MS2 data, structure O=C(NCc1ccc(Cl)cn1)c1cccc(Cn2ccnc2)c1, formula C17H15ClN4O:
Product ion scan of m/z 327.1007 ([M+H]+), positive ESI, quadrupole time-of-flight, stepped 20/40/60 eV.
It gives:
# above 30% of base peak
91.055, 119.050, 259.064, 327.101
# 5-30%
185.071
# below 5%
65.039, 89.039, 103.055, 126.011, 130.066, 141.022, 157.076
